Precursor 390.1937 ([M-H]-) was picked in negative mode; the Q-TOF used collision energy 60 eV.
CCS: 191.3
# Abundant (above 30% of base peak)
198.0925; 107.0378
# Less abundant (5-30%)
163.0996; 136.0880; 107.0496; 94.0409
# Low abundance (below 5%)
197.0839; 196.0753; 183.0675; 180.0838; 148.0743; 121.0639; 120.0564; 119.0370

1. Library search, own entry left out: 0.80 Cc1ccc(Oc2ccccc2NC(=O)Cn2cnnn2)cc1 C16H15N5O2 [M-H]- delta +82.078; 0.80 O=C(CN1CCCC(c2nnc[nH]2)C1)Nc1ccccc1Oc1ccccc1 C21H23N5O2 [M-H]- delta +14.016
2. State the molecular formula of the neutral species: C22H25N5O2
3. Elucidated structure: Cc1ccc(Oc2ccccc2NC(=O)CN2CCCC(c3nnc[nH]3)C2)cc1
